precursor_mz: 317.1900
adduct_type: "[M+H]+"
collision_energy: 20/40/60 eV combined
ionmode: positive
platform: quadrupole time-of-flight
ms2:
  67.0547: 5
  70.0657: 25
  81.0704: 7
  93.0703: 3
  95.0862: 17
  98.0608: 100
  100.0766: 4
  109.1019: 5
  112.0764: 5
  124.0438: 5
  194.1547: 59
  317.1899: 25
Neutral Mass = 316.1821
Precursor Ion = C15H29N2O3S+
Fragments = 194.1547 C12H20NO+; 124.0438 C3H10NO2S+; 112.0764 C6H10NO+; 109.1019 C8H13+; 98.0608 C5H8NO+; 95.0862 C7H11+; 81.0704 C6H9+; 70.0657 C4H8N+
Diagnostic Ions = 70.0657 = pyrrolinium (proline/pyrrolidine immonium)
Formula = C15H28N2O3S
Rdbe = 3
Groups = sulfone, urea, pyrrolidine
Smiles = CS(=O)(=O)CCNC(=O)N1CCCC1CC1CCCCC1
Name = 2-(cyclohexylmethyl)-N-(2-methanesulfonylethyl)pyrrolidine-1-carboxamide
